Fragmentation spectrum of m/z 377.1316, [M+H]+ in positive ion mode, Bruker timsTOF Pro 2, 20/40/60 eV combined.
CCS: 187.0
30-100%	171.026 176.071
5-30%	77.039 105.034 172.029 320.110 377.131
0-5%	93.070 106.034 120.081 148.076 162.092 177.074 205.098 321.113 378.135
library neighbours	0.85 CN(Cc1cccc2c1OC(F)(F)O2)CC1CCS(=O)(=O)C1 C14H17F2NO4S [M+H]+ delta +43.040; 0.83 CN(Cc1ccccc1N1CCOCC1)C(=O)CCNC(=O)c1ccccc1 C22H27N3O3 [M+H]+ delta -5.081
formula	C19H18F2N2O4
diagnostic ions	77.039 = phenyl
name	N-[(2,2-difluoro-1,3-dioxaindan-5-yl)methyl]-N-methyl-2-oxo-1,2,5,6,7,8-hexahydroquinoline-3-carboxamide
smiles	CN(Cc1ccc2c(c1)OC(F)(F)O2)C(=O)c1cc2c([nH]c1=O)CCCC2
